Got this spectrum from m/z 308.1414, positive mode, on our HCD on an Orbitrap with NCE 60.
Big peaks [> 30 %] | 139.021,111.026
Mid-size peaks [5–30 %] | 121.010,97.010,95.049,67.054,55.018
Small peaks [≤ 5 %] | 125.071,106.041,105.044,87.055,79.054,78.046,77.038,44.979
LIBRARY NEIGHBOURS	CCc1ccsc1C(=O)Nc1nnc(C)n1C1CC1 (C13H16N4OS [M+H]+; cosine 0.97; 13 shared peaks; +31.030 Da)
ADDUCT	[M+H]+
FORMULA	C15H21N3O2S
FRAGMENTS	139.021 C7H7OS+; 125.071 C6H9N2O+; 121.010 C7H5S+; 111.026 C6H7S+; 97.010 C5H5S+; 95.049 C6H7O+; 67.054 C5H7+; 55.018 C3H3O+
SMILES	C1CN(C(=O)c2sccc2CC)CCC1N1CCNC1=O
